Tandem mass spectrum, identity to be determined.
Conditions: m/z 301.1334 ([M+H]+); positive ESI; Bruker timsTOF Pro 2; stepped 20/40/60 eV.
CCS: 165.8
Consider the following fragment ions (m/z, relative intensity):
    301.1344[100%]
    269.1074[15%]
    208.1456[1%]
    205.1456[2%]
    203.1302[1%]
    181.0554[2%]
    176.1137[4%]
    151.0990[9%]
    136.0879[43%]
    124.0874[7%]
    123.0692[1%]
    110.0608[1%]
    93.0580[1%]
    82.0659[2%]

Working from [M+H]+: M = 301.1334 - 1.0073 = 300.1261 Da.
Within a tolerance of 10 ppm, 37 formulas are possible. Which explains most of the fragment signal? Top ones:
C12H20N4O3S +1.7 ppm, 100%
C7H15F3N8O2 -2.9 ppm, 99%
C10H22FN2O5P +3.6 ppm, 100%
C8H19F2N6O2P -4.6 ppm, 100%
C12H17FN4O4 +9.1 ppm, 100%
Candidates C12H20N4O3S and C12H17FN4O4 share identical fragment coverage; final call C12H20N4O3S (+1.7 ppm, RDBE 5).
Product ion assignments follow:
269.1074 C11H17N4O2S+, loss of methanol (CH4O)
151.0990 C7H11N4+, loss of C5H10O3S
136.0879 C7H10N3+, loss of C5H11NO3S
124.0874 C6H10N3+, loss of C6H11NO3S
So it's C1CC1(COC)S(=O)(=O)NCc1nnc2n1CCCC2, which fits C12H20N4O3S.
